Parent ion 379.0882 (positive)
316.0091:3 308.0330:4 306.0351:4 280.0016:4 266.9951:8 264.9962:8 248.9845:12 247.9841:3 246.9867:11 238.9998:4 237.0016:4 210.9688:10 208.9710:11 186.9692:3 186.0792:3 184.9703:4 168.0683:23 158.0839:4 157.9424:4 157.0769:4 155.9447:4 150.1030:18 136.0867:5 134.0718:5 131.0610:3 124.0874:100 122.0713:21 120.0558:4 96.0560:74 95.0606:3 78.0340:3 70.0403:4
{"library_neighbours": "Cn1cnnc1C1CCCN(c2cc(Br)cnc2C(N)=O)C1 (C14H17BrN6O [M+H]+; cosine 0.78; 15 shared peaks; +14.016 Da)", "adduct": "[M+H]+", "formula": "C15H19BrN6O", "precursor_ion": "C15H20BrN6O+", "fragments": "124.0874 C6H10N3+, 122.0713 C6H8N3+, 96.0560 C4H6N3+", "smiles": "CCn1cnnc1C1CCCN(c2cc(Br)cnc2C(N)=O)C1", "instrument": "Bruker timsTOF Pro 2", "collision_energy": "60 eV", "ccs": "177.9"}
